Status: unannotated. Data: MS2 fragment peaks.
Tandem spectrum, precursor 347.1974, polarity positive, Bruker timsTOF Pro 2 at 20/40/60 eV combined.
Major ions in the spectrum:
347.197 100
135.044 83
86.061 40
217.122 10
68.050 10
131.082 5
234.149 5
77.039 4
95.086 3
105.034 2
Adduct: [M+H]+
Formula: C19H26N2O4
Smiles: O=C(NCC1(c2ccc3c(c2)OCO3)CCCCC1)C1CC(O)CN1
Name: (2R,4S)-N-{[1-(1,3-dioxaindan-5-yl)cyclohexyl]methyl}-4-hydroxypyrrolidine-2-carboxamide
